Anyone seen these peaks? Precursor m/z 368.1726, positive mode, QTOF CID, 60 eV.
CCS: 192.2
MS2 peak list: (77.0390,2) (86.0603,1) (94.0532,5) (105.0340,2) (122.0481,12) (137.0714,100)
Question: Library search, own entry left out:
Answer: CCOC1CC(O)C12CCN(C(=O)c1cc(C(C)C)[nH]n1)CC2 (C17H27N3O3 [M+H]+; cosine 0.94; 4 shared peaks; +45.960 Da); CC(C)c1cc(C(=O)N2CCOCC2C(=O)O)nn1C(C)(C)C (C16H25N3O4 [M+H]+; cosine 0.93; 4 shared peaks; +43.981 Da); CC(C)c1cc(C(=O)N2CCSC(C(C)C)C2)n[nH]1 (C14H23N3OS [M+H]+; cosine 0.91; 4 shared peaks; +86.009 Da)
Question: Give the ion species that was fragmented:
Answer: [M+H]+
Question: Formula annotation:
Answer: C19H21N5O3
Question: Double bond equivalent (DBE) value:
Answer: 12
Question: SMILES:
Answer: CC(C)c1cc(C(=O)N2CCOCC2c2noc(-c3ccccc3)n2)n[nH]1
Question: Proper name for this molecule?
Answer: 3-(5-phenyl-1,2,4-oxadiazol-3-yl)-4-[5-(propan-2-yl)-1H-pyrazole-3-carbonyl]morpholine
